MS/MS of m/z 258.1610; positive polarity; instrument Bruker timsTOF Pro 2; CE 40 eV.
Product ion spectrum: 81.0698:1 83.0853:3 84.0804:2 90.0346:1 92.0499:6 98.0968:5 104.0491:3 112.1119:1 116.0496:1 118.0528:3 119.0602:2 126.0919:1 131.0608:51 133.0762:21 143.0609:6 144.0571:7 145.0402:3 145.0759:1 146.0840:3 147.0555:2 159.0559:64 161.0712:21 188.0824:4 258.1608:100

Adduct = [M+H]+
Formula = C15H19N3O
Name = 1-methyl-7-(3-methylpiperidine-1-carbonyl)-1H-1,3-benzodiazole
Smiles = CC1CCCN(C(=O)c2cccc3ncn(C)c23)C1
